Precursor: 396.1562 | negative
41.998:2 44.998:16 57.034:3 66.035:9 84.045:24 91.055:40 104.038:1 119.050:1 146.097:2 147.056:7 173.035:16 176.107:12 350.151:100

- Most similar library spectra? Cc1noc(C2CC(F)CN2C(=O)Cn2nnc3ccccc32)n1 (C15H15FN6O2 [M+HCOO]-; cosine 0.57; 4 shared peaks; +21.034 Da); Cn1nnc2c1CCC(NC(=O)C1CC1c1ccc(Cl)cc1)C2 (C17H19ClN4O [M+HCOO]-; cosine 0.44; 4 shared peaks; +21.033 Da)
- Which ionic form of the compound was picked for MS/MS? [M+HCOO]-
- Neutral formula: C20H21N3O3
- Structure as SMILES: Cc1nc2cc(NC(=O)N3CCOC(Cc4ccccc4)C3)ccc2o1
- MS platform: Orbitrap ID-X, MSn scans merged into one pseudo-MS2
- CE: stepped or merged NCE 15/20/40/60
